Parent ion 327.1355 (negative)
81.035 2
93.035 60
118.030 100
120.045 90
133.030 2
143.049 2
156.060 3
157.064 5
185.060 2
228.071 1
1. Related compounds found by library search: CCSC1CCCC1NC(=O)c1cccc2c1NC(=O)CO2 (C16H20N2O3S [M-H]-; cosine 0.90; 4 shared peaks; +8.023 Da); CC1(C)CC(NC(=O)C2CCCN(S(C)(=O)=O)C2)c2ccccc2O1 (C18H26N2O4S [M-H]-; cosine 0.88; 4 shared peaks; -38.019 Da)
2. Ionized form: [M-H]-
3. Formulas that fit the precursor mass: C10H22ClFN6O3 (+0.6 ppm), C18H20N2O4 (+1.4 ppm), C15H27ClF2OS (-3.5 ppm), C11H25FN4O2S2 (+7.6 ppm), C15H24N2O4S (-8.8 ppm); 49 CHNOPSFCl formulas within 10 ppm
4. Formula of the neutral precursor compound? C18H20N2O4
5. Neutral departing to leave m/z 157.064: C7H10N2O3
6. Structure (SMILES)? CC1(C)CC(NC(=O)c2ccoc2CC(N)=O)c2ccccc2O1
7. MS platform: Bruker timsTOF Pro 2
8. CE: 60 eV
9. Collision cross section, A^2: 182.5
